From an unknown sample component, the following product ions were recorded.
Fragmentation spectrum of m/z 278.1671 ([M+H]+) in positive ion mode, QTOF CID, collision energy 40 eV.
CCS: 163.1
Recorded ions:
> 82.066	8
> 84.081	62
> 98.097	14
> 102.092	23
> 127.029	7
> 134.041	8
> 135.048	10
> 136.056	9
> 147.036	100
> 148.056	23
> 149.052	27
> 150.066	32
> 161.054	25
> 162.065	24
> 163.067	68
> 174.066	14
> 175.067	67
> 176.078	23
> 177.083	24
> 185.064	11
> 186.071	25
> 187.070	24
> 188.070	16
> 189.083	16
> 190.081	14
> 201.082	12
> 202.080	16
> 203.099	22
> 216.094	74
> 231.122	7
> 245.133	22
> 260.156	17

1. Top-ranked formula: C15H20FN3O
2. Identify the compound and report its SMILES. CC(O)CN1CCN(c2cccc(F)c2C#N)CC1C
